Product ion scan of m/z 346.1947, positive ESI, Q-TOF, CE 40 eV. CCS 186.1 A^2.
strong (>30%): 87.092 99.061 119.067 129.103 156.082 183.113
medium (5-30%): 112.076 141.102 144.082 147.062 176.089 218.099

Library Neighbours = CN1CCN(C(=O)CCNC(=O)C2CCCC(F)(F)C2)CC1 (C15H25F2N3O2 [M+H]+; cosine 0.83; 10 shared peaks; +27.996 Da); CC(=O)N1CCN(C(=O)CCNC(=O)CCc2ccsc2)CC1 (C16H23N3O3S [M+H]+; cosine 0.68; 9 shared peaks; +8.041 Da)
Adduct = [M+H]+
Neutral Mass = 345.1864
Formula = C16H25F2N3O3
Fragments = 183.113 C9H15N2O2+, 129.103 C6H13N2O+, 119.067 C6H9F2+, 99.061 C6H8F+, 87.092 C4H11N2+
Rdbe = 5
Groups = amide, piperazine
Smiles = CC(=O)N1CCN(C(=O)CCNC(=O)C2CCC(F)(F)CC2)CC1
